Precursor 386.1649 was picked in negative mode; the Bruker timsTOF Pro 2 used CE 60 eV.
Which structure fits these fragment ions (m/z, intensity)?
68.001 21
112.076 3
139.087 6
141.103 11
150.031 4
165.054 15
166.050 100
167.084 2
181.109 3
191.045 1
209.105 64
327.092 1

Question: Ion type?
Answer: [M-H]-
Question: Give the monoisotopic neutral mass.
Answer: 387.1729
Question: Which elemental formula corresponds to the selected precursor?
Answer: C19H24N5O2S-
Question: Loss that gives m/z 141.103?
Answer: C12H11N3OS
Question: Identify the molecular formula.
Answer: C19H25N5O2S
Question: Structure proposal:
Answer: CC(C)C1C(=O)NCCN1C(=O)Nc1nnc(C(C)(C)c2ccccc2)s1
Question: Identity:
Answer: 3-oxo-N-[5-(2-phenylpropan-2-yl)-1,3,4-thiadiazol-2-yl]-2-(propan-2-yl)piperazine-1-carboxamide
